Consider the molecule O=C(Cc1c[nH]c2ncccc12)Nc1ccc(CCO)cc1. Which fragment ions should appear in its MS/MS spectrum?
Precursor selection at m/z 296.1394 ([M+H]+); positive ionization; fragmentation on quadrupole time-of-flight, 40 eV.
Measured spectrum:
big peaks: [131.061 [C8H7N2+]]
mid-size peaks: [120.081 [C8H10N+]; 133.076 [C8H9N2+]; 159.056 [C9H7N2O+]; 296.139 [C17H18N3O2+]]
small peaks: [104.050 [C7H6N+]; 106.066 [C7H8N+]]
CCS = 169.0
